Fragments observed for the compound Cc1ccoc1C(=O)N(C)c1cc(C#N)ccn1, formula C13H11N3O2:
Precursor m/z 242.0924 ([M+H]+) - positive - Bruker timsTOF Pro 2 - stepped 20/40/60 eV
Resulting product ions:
HIGH (over 30%) at m/z 103.0297 [C6H3N2+] / 109.0289 [C6H5O2+] / 122.0604 [C7H8NO+] / 160.0511 [C8H6N3O+].
MID (5 to 30%) at m/z 76.0188 [C5H2N+] / 214.0979 [C12H12N3O+] / 242.0929 [C13H12N3O2+].
LOW (up to 5%) at m/z 81.0334 [C5H5O+].
Collision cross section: 153.9
